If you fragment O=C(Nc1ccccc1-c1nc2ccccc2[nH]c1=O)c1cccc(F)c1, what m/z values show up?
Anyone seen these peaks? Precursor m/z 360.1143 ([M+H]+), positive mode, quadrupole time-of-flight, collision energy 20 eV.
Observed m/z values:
95.029[4]
123.024[100]
220.088[32]
342.104[37]
360.115[78]
Ion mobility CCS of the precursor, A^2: 182.3
